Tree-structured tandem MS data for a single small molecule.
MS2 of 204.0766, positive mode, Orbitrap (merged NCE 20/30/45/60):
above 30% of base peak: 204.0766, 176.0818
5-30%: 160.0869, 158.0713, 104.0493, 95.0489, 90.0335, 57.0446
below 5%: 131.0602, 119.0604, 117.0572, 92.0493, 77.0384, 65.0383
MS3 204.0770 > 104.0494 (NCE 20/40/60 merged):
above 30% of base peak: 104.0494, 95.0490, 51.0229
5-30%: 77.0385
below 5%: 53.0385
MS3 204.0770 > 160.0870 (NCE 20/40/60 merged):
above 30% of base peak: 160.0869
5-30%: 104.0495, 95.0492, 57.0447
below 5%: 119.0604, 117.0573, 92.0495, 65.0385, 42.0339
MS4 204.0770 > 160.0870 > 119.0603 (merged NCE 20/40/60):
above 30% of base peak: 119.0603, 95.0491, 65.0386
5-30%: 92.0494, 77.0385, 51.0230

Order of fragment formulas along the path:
C10H10N3O2+ -(CO2)-> C9H10N3+ -(C2H3N)-> C7H7N2+
1. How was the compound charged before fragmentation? [M+H]+
2. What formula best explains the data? C10H9N3O2
3. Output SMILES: Cn1cnc(-c2ccc(C(=O)O)cc2)n1
4. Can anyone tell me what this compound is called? 4-(1-methyl-1H-1,2,4-triazol-3-yl)benzoic acid
